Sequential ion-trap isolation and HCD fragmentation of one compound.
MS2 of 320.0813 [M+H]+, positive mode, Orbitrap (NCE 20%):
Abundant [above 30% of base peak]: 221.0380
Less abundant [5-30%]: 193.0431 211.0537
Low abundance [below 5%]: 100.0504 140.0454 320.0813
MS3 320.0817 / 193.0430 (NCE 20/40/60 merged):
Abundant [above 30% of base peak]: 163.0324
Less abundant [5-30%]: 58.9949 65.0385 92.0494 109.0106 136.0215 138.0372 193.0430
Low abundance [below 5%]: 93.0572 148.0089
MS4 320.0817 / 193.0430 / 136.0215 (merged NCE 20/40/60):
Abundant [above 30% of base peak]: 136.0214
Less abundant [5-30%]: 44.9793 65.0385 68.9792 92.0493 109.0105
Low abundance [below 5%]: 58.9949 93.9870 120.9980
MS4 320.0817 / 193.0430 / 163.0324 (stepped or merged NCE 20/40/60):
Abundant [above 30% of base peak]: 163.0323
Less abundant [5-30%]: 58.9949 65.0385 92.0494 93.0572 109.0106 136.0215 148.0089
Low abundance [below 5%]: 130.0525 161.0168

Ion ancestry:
C13H14N5O3S+, minus C4H5N3O2 gives C9H9N2OS+, minus C2H3NO gives C7H6NS+
C13H14N5O3S+, minus C4H5N3O2 gives C9H9N2OS+, minus CH2O gives C8H7N2S+
formula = C13H13N5O3S
smiles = Cc1noc(NC(=O)Cn2cnc3sc(C)c(C)c3c2=O)n1
name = 2-{5,6-dimethyl-4-oxo-3H,4H-thieno[2,3-d]pyrimidin-3-yl}-N-(3-methyl-1,2,4-oxadiazol-5-yl)acetamide
